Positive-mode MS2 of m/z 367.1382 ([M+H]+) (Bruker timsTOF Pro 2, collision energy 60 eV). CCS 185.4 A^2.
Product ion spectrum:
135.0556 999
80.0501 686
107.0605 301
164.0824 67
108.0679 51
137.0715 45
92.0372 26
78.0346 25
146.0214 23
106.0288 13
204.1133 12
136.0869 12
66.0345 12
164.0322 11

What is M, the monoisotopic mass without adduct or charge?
366.1304
Ion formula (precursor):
C17H18F3N4O2+
Major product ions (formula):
137.0715 C7H9N2O+, 135.0556 C7H7N2O+, 108.0679 C6H8N2+, 107.0605 C6H7N2+
Identify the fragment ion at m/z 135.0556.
C7H7N2O+
The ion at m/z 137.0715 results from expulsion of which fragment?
C10H9F3N2O
Which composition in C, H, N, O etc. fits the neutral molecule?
C17H17F3N4O2
Note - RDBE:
10
Detected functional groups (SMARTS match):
amide, aniline nitrogen, pyridine, pyrrolidine, trifluoromethyl
Structure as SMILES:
CNc1ccc(C(=O)N2CCC(Oc3ccc(C(F)(F)F)cn3)C2)cn1
